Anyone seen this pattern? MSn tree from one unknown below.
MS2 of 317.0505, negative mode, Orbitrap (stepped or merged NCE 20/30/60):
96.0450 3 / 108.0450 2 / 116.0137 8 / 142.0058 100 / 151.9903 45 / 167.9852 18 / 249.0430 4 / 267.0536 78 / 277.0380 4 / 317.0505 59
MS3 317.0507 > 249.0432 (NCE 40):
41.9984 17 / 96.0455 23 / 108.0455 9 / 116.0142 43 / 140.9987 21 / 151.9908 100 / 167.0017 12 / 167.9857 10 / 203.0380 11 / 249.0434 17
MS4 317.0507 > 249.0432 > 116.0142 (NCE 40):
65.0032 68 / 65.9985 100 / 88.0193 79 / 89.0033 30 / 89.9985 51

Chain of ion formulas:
C13H12ClF2N2O3- -(CH2F2O)-> C12H10ClN2O2- -(C5H8ClNO)-> C7H2NO-
Adduct	[M-H]-
Formula	C13H13ClF2N2O3
Smiles	O=C1CCCC(C(=O)Nc2ccc(Cl)cc2OC(F)F)N1
